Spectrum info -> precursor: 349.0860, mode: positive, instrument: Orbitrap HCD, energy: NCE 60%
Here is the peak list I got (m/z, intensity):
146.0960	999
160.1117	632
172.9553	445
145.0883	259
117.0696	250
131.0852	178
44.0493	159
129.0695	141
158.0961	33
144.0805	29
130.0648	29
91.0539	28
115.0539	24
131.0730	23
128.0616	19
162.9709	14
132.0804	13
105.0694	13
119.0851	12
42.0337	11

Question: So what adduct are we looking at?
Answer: [M+H]+
Question: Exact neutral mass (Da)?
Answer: 348.0796
Question: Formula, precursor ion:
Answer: C18H19Cl2N2O+
Question: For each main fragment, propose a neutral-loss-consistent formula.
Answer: 172.9553 C7H3Cl2O+, 160.1117 C11H14N+, 146.0960 C10H12N+, 145.0883 C10H11N+, 131.0852 C10H11+, 129.0695 C10H9+, 117.0696 C9H9+, 44.0493 C2H6N+
Question: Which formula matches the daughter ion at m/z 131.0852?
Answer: C10H11+
Question: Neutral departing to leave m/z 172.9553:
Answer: C11H16N2
Question: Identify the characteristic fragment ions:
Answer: 91.0539 = benzyl/tropylium
Question: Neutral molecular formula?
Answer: C18H18Cl2N2O
Question: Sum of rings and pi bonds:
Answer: 10
Question: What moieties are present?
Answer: amide, tertiary amine, benzene ring, aryl chloride
Question: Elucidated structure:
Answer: CN1CCc2ccccc2C1CNC(=O)c1ccc(Cl)c(Cl)c1
Question: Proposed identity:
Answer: BPR1M97
